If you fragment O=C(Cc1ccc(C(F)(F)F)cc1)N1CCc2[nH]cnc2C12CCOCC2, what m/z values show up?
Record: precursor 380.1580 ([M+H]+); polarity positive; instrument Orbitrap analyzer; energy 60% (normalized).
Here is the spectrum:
147.0913, 1.00 C9H11N2+
119.0599, 0.34 C7H7N2+
132.0678, 0.29 C8H8N2+
159.0913, 0.26 C10H11N2+
120.0804, 0.25 C8H10N+
135.0914, 0.17 C8H11N2+
132.0802, 0.15 C9H10N+
159.0411, 0.14 C8H6F3+
93.0695, 0.11 C7H9+
177.1020, 0.10 C10H13N2O+
81.0443, 0.10 C4H5N2+
130.0650, 0.10 C9H8N+
